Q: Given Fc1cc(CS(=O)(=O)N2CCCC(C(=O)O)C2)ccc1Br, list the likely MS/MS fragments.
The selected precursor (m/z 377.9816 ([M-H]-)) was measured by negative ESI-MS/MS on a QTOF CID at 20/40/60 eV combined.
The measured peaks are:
Mz <- c(63.9620, 78.9191, 128.0719, 147.0366, 172.9412, 265.9289, 298.0245, 314.0196, 333.9913, 377.9810)
intensity <- c(5, 7, 11, 3, 4, 3, 9, 4, 77, 100)
ann <- c("O2S-", "Br-", "C6H10NO2-", "C5H9NO2S-", "C6H3BrF-", "C7H6BrFNO2S-", NA, NA, "C12H14BrFNO2S-", "C13H14BrFNO4S-")
